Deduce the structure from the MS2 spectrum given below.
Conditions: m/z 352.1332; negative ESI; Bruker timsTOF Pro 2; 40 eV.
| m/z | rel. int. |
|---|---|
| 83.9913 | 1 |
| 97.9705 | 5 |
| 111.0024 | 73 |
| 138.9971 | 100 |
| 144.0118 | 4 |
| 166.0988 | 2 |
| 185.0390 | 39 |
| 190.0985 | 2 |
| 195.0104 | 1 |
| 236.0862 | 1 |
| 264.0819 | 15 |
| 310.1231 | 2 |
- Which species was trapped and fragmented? [M-H]-
- Which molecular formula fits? C16H23N3O4S
- Annotation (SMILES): CCOC(=O)c1sc(NC(=O)C(NC(C)=O)C2CCCC2)nc1C
